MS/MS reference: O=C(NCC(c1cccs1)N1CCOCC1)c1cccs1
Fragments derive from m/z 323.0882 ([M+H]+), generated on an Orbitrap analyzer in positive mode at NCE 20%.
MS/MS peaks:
+++ (over 30%): m/z 110.990 [C5H3OS+]	236.020 [C11H10NOS2+]
++ (5 to 30%): m/z 152.016 [C7H6NOS+]
+ (up to 5%): m/z 323.088 [C15H19N2O2S2+]
